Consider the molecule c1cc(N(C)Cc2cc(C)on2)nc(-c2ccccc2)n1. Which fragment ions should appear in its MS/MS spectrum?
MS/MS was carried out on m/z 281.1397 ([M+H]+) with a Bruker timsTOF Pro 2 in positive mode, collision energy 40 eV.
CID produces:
over 30% | 156.0687, 184.0874
5 to 30% | 83.0611, 96.0451, 129.0577, 155.0608, 186.1030, 198.1031, 199.1106, 225.1141
up to 5% | 104.0501, 118.0657, 170.0842, 171.0914, 281.1405
